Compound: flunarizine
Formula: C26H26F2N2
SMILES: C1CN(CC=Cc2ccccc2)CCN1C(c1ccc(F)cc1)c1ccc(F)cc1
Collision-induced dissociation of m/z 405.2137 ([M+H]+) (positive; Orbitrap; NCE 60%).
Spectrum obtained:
[92.0495 42; 117.0700 32 (C9H9+); 183.0608 765 (C13H8F+); 201.0515 154 (C13H7F2+); 202.0593 26 (C13H8F2+); 203.0670 1000 (C13H9F2+)]
